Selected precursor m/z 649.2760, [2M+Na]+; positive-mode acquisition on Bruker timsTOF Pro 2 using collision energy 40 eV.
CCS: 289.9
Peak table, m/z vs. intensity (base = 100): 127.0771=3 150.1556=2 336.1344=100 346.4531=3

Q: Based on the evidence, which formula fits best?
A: C17H19N3O3
Q: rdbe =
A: 10
Q: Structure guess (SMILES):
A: c1(OCC(=O)Nc2ccc3c(ccn3CCC)c2)cc(C)on1
